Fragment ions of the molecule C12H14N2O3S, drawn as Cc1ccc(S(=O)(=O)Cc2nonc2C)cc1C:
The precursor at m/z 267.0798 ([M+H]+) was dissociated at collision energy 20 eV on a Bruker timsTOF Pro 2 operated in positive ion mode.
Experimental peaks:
Intense, over 30% at m/z 105.0708 [C8H9+], 119.0865, 153.0376 [C8H9OS+], 169.0325 [C8H9O2S+], 210.0591.
Moderate, 5 to 30% at m/z 97.0407 [C4H5N2O+], 146.0977, 267.0802 [C12H15N2O3S+].
